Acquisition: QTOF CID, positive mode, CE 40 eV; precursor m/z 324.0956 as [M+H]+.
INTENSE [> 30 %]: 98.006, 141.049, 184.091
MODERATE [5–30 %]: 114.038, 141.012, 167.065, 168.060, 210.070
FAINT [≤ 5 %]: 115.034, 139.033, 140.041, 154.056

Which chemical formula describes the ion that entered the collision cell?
C13H18N5OS2+
Based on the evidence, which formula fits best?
C13H17N5OS2
Name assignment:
4-(4-methyl-1,3-thiazol-2-yl)-N-[(1,3-thiazol-2-yl)methyl]piperazine-1-carboxamide
Enter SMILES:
Cc1csc(N2CCN(C(=O)NCc3nccs3)CC2)n1
